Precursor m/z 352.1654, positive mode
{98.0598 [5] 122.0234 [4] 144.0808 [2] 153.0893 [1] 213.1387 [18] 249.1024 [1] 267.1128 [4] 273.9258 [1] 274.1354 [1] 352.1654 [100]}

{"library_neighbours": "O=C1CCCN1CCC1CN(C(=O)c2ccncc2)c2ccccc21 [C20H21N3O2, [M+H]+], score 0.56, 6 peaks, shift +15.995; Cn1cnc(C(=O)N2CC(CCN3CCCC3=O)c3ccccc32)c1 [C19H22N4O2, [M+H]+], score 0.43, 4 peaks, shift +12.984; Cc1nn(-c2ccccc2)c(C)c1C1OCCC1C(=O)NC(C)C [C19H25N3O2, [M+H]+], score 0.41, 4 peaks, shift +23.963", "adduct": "[M+H]+", "neutral_mass": "351.1583", "candidate_formulas": "C20H21N3O3 (-0.5 ppm), C17H25ClF3NO (+1.3 ppm), C15H30ClN3S2 (+3.3 ppm), C13H18FN9O2 (+3.9 ppm), C9H24ClF2N7O3 (-4.6 ppm); 25 CHNOPSFCl formulas within 5 ppm", "formula": "C20H21N3O3", "smiles": "O=C1CCCN1CCC1CN(C(=O)c2cc[nH]c(=O)c2)c2ccccc21", "instrument": "Orbitrap ID-X", "collision_energy": "20% (normalized)"}
